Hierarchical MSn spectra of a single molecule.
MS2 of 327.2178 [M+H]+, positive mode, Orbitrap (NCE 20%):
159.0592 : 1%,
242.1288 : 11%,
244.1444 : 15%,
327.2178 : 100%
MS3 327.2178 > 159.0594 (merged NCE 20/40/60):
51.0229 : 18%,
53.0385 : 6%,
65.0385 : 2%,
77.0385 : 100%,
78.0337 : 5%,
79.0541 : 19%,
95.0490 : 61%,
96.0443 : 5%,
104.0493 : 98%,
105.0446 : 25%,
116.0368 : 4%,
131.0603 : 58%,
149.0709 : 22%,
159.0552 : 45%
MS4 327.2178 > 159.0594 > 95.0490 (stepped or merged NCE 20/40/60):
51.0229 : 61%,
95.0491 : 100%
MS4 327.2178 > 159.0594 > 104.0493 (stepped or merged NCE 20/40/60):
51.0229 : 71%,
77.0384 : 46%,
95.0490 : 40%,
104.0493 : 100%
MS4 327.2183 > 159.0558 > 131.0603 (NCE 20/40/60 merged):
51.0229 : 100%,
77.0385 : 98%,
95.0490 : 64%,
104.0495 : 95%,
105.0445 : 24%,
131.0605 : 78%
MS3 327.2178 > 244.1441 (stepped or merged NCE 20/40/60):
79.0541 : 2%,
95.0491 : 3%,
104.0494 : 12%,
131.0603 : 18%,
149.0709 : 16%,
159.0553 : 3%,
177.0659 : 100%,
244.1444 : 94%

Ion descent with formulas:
C19H27N4O+ -(C10H20N2)-> C9H7N2O+ -(CO)-> C8H7N2+
C19H27N4O+ -(C5H9N)-> C14H18N3O+
Q: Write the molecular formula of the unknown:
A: C19H26N4O
Q: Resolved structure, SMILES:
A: Cc1ccn2cc(C(=O)N3CCC(N4CCCCC4)CC3)nc2c1
